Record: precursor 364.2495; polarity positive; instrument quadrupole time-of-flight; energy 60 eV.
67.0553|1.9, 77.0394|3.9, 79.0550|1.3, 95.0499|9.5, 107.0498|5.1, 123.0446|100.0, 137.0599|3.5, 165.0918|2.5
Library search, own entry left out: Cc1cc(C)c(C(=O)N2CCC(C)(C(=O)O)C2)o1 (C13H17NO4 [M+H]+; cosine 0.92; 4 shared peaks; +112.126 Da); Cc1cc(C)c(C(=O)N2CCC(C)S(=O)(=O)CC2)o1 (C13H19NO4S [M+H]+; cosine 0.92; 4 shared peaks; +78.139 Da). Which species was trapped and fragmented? [M+H]+. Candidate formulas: C14H30F5N5 (+0.2 ppm), C18H34FNO5 (+0.3 ppm), C21H33NO4 (+3.5 ppm), C21H34ClN3 (-5.2 ppm), C18H37NO4S (-5.8 ppm); 18 CHNOPSFCl formulas within 10 ppm. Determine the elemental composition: C21H33NO4. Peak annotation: 137.0599 C8H9O2+, 123.0446 C7H7O2+, 107.0498 C7H7O+, 95.0499 C6H7O+, 77.0394 C6H5+. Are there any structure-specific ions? 107.0498 = hydroxybenzyl, 77.0394 = phenyl. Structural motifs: tertiary amine, benzene ring, morpholine. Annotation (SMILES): CCCOc1ccc(CN2CCOC3(CCOCC3)C2)c(OCCC)c1. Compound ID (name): 4-[(2,4-dipropoxyphenyl)methyl]-1,9-dioxa-4-azaspiro[5.5]undecane.
